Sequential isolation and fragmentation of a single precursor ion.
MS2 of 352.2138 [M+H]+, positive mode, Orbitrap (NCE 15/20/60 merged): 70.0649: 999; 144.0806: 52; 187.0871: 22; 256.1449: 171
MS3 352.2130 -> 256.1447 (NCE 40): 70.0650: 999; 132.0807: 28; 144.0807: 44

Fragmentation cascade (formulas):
C20H26N5O+ -(C5H8N2)-> C15H18N3O+
Give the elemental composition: C20H25N5O
Proposed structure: Cc1n[nH]c(C)c1C1CCCN1C(=O)NCCc1c[nH]c2ccccc12
Name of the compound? 2-(3,5-dimethyl-1H-pyrazol-4-yl)-N-[2-(1H-indol-3-yl)ethyl]pyrrolidine-1-carboxamide
